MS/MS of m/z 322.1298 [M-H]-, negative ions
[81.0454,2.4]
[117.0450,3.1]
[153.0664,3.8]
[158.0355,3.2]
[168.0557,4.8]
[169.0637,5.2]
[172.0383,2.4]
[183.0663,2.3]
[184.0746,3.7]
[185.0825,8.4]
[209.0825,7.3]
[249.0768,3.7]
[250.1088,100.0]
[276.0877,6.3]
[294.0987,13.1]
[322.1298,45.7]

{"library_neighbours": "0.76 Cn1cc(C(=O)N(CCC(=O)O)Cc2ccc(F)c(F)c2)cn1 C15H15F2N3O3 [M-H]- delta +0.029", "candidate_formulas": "C12H17F4N5O (+0.5 ppm), C17H17N5O2 (-3.6 ppm), C17H22FNO2S (+4.8 ppm); 18 CHNOPSFCl formulas within 5 ppm", "formula": "C17H17N5O2", "neutral_losses": "C2H4 (ethylene) to 294.0987, C2H6O (ethanol) to 276.0877", "name": "ethyl 1-(6-anilino-4-pyrimidinyl)-5-methyl-1H-pyrazole-4-carboxylate", "smiles": "CCOC(=O)c1cnn(-c2cc(Nc3ccccc3)ncn2)c1C", "instrument": "Orbitrap ID-X", "collision_energy": "NCE 45"}
